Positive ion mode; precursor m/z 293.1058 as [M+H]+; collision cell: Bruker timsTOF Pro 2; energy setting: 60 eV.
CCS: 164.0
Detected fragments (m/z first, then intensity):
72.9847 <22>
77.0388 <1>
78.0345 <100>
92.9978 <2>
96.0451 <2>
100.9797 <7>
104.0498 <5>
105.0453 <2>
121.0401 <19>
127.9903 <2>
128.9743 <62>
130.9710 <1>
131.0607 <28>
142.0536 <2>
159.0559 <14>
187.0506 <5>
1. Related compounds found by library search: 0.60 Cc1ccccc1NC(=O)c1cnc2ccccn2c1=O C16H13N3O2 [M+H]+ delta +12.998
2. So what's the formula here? C15H17ClN2O2
3. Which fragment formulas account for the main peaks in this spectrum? 187.0506 C10H7N2O2+, 159.0559 C9H7N2O+, 128.9743 C5H2ClO2+, 121.0401 C6H5N2O+, 100.9797 C4H2ClO+, 78.0345 C5H4N+, 72.9847 C3H2Cl+
4. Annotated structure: CC(C)(C)CN(C(=O)c1ccc(Cl)o1)c1ccccn1
